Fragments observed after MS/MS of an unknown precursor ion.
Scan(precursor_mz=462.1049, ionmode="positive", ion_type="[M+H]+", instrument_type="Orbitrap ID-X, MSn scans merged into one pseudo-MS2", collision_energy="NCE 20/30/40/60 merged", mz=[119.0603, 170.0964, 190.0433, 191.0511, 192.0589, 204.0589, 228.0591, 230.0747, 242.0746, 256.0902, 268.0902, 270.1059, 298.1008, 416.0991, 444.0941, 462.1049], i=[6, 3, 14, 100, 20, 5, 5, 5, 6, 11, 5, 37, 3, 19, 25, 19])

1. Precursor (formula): C22H22ClFN3O3S+
2. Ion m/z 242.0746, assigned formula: C13H12N3S+
3. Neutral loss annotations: H2O (water) to 444.0941; CH2O2 (formic acid (or H2O + CO)) to 416.0991
4. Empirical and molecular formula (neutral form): C22H21ClFN3O3S
5. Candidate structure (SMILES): c1ccc(Cl)c(F)c1OC1CCC(Cc2cccc(Nc3nccs3)n2)(C(=O)O)CC1
